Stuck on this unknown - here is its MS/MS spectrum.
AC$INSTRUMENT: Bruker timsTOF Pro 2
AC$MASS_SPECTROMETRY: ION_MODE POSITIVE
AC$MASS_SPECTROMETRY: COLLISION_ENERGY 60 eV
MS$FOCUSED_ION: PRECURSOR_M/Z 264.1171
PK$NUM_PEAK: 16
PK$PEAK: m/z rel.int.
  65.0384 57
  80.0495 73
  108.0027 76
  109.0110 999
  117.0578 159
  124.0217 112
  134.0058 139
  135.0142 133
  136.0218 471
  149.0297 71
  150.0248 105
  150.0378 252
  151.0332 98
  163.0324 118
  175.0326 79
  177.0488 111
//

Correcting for [M+H]+, the parent compound comes out at 264.1171 - 1.0073 = 263.1098 Da.
Got 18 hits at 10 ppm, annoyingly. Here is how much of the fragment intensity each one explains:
C7H16F3N3O4 +2.0 ppm, 47%
C10H18FN3O2S -2.1 ppm, 43%
C13H17N3OS +2.2 ppm, 100%
C11H22NO2PS -4.0 ppm, 50%
C10H15F2N3O3 +6.4 ppm, 43%
Consensus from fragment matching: C13H17N3OS (+2.2 ppm error, RDBE 7).
Peak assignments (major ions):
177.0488 C9H9N2S+, loss of C4H9NO
163.0324 C8H7N2S+, loss of C5H11NO
136.0218 C7H6NS+, loss of C6H12N2O
135.0142 C7H5NS+, loss of C6H13N2O
134.0058 C7H4NS+, loss of C6H14N2O
Substructure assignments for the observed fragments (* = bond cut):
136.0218 *c1nc2ccccc2s1
135.0142 *c1nc2ccccc2s1
134.0058 *c1nc2ccccc2s1
Result: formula C13H17N3OS, SMILES OCCN1CCN(c2nc3ccccc3s2)CC1
